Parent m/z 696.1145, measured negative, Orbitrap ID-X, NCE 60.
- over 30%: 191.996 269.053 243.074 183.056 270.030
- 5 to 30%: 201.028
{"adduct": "[M+Cl]-", "formula": "C32H23ClF3N7O4", "smiles": "O=C(Nc1cccc(-c2nc(-c3ccc(NC(=O)c4cccnc4)cc3Cl)no2)c1)Nc1ccc(NC(=O)C2CC2)c(C(F)(F)F)c1", "name": "EGFR-IN-8"}
